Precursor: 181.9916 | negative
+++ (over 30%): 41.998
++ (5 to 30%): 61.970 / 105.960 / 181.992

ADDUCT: [M-H]-
CANDIDATE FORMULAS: C5H7F2NS2 (+0.4 ppm), C7H5NO3S (-0.8 ppm)
FORMULA: C7H5NO3S
RDBE: 6
CLASS: Organoheterocyclic compounds / Benzothiazoles
GROUPS: lactam, sulfonamide, benzene ring
SMILES: O=C1NS(=O)(=O)c2ccccc21
NAME: saccharin
INSTRUMENT: Orbitrap ID-X
COLLISION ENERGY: 45% (normalized)
